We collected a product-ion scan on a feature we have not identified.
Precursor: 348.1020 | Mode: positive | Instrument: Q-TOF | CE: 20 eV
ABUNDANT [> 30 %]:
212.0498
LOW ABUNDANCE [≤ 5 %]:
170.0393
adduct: [M+H]+
formula: C16H17N3O4S
smiles: N(C(C)=O)c1nc(C(=O)N2CCOc3cc(OC)ccc3C2)cs1
